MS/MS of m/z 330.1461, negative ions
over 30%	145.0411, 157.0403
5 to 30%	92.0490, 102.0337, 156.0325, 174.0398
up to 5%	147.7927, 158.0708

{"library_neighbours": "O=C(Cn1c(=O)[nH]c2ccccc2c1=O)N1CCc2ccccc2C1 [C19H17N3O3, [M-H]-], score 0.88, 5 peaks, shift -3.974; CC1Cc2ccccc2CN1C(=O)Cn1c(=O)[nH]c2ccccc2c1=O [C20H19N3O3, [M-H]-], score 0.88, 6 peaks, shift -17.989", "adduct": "[M-H]-", "formula": "C17H21N3O4", "fragments": "157.0403 C9H5N2O-, 145.0411 C8H5N2O-, 92.0490 C6H6N-", "rdbe": "9", "smiles": "CCOC1CCCN(C(=O)Cn2c(=O)[nH]c3ccccc3c2=O)C1", "instrument": "Bruker timsTOF Pro 2", "collision_energy": "60 eV", "ccs": "171.9"}
